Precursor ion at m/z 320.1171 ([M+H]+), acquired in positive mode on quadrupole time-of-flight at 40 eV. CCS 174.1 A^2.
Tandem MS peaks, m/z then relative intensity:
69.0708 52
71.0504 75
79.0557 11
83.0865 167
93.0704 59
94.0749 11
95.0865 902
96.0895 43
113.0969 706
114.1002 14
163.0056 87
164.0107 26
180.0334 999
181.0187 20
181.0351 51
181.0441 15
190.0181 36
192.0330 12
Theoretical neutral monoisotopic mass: 319.1088. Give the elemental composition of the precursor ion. C16H19ClN3O2+. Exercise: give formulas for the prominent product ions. 180.0334 C8H7ClN3+; 113.0969 C7H13O+; 95.0865 C7H11+. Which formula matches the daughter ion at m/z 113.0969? C7H13O+. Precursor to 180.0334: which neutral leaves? C8H12O2. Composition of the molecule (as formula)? C16H18ClN3O2. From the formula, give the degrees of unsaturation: 9. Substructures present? amide, pyridine, aryl chloride. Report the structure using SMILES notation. CCC1(C(=O)Nc2ccc3cc(Cl)cnc3n2)CCOCC1. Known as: N-(6-chloro-1,8-naphthyridin-2-yl)-4-ethyloxane-4-carboxamide.
